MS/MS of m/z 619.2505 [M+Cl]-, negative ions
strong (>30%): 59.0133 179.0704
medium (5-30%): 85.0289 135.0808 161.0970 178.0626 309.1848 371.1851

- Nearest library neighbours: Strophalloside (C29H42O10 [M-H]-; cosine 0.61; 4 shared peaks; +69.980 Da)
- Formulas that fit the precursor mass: C26H42ClFN8O2S (-2.2 ppm), C20H41ClN10O8 (+2.3 ppm), C17H43F2N10O6PS (+3.0 ppm), C29H44O12 (-3.7 ppm), C25H43ClF2N4O7 (+3.9 ppm); 226 CHNOPSFCl formulas within 5 ppm
- State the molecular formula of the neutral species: C29H44O12
- Which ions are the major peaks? 179.0704 C10H11O3-, 178.0626 C10H10O3-, 161.0970 C11H13O-, 135.0808 C9H11O-, 85.0289 C4H5O2-, 59.0133 C2H3O2-
- Are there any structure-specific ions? 59.0133 = acetate or sugar cross-ring ion
- Which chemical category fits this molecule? Steroids and steroid derivatives / Steroid lactones
- Structure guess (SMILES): CC1OC(OC2CC(O)C3(CO)C4C(O)CC5(C)C(C6=CC(=O)OC6)CCC5(O)C4CCC3(O)C2)C(O)C(O)C1O
- Compound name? ouabain
- Instrument: Orbitrap ID-X
- Collision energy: NCE 60%
